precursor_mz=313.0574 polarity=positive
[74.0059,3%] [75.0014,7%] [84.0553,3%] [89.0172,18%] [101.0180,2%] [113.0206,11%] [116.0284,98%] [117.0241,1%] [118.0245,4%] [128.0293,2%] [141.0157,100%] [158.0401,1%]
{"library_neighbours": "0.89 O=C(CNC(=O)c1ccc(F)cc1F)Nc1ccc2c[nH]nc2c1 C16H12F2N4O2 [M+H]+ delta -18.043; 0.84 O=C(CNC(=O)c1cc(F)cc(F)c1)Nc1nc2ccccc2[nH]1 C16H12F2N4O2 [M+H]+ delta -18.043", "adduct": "[M+H]+", "neutral_mass": "312.0493", "candidate_formulas": "C12H16ClF2O3P (+2.4 ppm), C12H10F2N4O2S (+2.8 ppm), C11H12ClF3N2O3 (+4.1 ppm), C16H12ClF3O (-8.8 ppm), C11H18ClO6P (-9.1 ppm); 77 CHNOPSFCl formulas within 10 ppm", "formula": "C12H10F2N4O2S", "smiles": "Cc1nsc(NC(=O)CNC(=O)c2cc(F)cc(F)c2)n1", "instrument": "Bruker timsTOF Pro 2", "collision_energy": "40 eV", "ccs": "169.8"}
